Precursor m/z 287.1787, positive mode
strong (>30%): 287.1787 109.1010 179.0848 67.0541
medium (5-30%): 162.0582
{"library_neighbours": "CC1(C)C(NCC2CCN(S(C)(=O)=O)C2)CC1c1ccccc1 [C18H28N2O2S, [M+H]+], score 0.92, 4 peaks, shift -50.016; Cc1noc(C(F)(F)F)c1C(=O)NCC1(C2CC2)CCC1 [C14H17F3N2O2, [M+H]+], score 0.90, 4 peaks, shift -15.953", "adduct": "[M+H]+", "formula": "C14H26N2O2S", "fragments": "179.0848 C6H15N2O2S+, 162.0582 C6H12NO2S+, 109.1010 C8H13+, 67.0541 C5H7+", "rdbe": "3", "smiles": "CS(=O)(=O)N1CCCC(NC2CCC23CCCC3)C1", "instrument": "Orbitrap ID-X", "collision_energy": "NCE 20"}
